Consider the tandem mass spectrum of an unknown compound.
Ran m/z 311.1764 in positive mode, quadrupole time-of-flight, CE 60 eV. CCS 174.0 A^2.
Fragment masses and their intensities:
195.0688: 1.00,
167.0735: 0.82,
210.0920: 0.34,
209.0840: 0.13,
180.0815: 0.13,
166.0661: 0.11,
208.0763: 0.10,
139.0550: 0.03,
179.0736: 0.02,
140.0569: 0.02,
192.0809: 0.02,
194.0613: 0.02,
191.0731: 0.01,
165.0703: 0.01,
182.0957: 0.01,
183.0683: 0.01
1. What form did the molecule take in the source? [M+H]+
2. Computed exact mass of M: 310.1681
3. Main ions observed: 210.0920 C14H12NO+, 209.0840 C14H11NO+, 195.0688 C13H9NO+, 180.0815 C13H10N+, 167.0735 C12H9N+
4. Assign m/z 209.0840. C14H11NO+
5. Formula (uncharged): C19H22N2O2
6. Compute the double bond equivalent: 10
7. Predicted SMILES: Cc1ccc(Nc2ccccc2C(=O)N2CCC(CO)C2)cc1
